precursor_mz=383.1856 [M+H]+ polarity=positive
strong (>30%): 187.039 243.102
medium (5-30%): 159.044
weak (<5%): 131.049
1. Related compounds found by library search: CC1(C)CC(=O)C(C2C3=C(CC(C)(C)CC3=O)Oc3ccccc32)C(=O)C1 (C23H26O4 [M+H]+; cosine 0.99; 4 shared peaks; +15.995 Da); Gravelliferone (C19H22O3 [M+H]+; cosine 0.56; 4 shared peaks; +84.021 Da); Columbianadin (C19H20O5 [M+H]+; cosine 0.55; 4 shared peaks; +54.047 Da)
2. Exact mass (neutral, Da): 382.1780
3. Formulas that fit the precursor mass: C14H28FN4O5P (+0.5 ppm), C23H26O5 (+0.8 ppm), C17H19FN10 (+1.3 ppm), C16H29ClF2N4S (+3.6 ppm); 38 CHNOPSFCl formulas within 5 ppm
4. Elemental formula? C23H26O5
5. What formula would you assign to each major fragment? 243.102 C15H15O3+, 187.039 C11H7O3+, 159.044 C10H7O2+
6. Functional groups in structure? ketone, phenol, benzene ring
7. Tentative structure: CC1(C)CC(=O)C2=C(C1)OC1=C(C(=O)CC(C)(C)C1)C2c1ccc(O)cc1O
8. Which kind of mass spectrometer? Orbitrap ID-X
9. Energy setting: 60% (normalized)
